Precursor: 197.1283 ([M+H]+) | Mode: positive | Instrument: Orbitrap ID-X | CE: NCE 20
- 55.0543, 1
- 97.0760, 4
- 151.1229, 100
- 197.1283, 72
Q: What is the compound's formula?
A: C10H16N2O2
Q: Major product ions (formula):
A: 151.1229 C9H15N2+; 97.0760 C5H9N2+
Q: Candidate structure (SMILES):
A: Cc1cc(C)n(C(C(=O)O)C(C)C)n1
